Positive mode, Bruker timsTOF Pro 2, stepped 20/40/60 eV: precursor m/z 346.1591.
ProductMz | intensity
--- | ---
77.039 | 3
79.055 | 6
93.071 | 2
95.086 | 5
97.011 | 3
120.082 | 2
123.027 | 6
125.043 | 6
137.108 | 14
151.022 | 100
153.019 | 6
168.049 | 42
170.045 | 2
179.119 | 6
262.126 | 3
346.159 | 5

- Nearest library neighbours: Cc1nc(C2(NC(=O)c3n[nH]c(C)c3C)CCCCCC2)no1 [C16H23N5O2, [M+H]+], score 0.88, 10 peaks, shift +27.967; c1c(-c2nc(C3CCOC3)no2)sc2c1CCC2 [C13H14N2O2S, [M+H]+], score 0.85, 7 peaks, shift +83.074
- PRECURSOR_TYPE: [M+H]+
- Provide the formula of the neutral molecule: C18H23N3O2S
- Can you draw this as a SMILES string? Cc1nc(C2(NC(=O)c3cc4c(s3)CCC4)CCCCCC2)no1
